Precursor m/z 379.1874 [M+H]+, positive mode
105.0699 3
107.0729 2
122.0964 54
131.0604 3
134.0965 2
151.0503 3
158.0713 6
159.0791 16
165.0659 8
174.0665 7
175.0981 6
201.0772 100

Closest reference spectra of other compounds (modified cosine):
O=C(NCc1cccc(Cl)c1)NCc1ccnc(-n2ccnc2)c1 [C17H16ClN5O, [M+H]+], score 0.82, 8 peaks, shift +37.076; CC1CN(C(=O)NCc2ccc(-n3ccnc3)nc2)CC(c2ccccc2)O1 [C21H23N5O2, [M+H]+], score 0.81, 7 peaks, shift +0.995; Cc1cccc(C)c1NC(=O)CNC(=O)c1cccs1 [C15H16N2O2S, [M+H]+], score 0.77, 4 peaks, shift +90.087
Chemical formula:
C20H22N6O2
Which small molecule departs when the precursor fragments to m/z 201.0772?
C10H14N2O
Compute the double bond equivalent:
13
Structure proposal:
Cc1cccc(C)c1NC(=O)CNC(=O)NCc1ccnc(-n2ccnc2)c1
MS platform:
Orbitrap ID-X
Energy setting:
60% (normalized)
